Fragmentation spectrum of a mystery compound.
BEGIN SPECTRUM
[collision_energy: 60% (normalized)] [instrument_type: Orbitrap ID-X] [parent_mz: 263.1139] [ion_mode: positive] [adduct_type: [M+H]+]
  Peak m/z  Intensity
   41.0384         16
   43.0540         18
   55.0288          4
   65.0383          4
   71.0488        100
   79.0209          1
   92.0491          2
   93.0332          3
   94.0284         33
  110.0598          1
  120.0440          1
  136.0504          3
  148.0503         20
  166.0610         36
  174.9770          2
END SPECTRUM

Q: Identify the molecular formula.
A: C12H14N4O3
Q: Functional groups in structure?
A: amide; furan
Q: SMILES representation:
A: O=C(NCc1nc(-c2ccco2)n[nH]1)C1CCCO1
